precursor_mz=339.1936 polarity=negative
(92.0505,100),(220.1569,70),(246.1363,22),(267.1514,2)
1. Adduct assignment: [M-H]-
2. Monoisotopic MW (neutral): 340.2012
3. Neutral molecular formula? C18H24N6O
4. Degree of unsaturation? 10
5. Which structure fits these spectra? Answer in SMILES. Cc1nc(N2CCN(C)CC2)nc(C)c1NC(=O)Nc1ccccc1
6. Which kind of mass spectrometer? Orbitrap ID-X
7. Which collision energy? NCE 30%
